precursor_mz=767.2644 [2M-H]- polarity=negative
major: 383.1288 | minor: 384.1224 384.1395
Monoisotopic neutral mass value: 384.1355
What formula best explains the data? C17H24N2O6S
Which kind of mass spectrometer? Bruker timsTOF Pro 2
Energy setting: 20 eV
Collision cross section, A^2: 255.4
